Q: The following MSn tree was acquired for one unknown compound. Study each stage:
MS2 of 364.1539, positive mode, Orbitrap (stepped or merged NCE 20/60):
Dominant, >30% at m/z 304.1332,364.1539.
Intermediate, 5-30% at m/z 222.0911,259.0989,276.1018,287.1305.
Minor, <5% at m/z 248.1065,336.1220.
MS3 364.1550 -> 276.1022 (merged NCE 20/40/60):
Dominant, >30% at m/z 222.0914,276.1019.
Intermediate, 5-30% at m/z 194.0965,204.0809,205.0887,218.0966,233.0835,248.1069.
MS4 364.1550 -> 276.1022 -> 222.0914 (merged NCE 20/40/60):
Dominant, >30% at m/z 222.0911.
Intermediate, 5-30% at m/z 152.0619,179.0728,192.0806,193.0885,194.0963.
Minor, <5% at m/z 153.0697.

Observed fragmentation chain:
C22H22NO4+ -(C4H8O2)-> C18H14NO2+ -(C3H2O)-> C15H12NO+
ADDUCT	[M+H]+
FORMULA	C22H21NO4
SMILES	COC(=O)C(O)c1c(C)nc2ccccc2c1-c1ccc2c(c1)CCCO2
